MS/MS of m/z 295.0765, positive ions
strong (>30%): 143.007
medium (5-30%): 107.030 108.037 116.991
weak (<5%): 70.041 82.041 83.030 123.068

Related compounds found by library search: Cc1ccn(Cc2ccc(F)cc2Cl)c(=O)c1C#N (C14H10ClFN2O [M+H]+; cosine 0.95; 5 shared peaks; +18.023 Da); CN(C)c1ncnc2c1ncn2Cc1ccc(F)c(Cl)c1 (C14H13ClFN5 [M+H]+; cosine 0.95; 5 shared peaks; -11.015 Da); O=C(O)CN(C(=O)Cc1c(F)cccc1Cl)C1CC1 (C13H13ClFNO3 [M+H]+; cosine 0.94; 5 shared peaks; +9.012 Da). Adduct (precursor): [M+H]+. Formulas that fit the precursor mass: C13H12ClFN4O (+2.9 ppm), C13H14F4OS (-3.1 ppm), C10H10N6O5 (-7.0 ppm), C9H18Cl2F2N2O2 (-7.2 ppm); 55 CHNOPSFCl formulas within 10 ppm. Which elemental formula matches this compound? C13H12ClFN4O. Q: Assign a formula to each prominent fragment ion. 143.007 C7H5ClF+, 108.037 C7H5F+, 107.030 C7H4F+, 70.041 C2H4N3+. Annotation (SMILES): O=C(Cc1c(F)cccc1Cl)N1CCn2cnnc2C1. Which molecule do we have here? 2-(2-chloro-6-fluorophenyl)-1-{5H,6H,7H,8H-[1,2,4]triazolo[4,3-a]pyrazin-7-yl}ethan-1-one. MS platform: Bruker timsTOF Pro 2. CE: 60 eV. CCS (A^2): 163.4.
